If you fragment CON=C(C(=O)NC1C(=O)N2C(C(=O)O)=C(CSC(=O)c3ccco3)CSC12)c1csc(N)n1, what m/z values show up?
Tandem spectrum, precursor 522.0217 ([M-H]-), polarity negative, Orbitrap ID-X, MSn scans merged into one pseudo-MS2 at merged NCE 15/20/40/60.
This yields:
strong (>30%): 49.008 67.019 126.986
medium (5-30%): 41.003 98.991 123.997 239.024 257.016 350.038 394.027
weak (<5%): 57.975 70.996 110.007 164.016 316.050 319.019
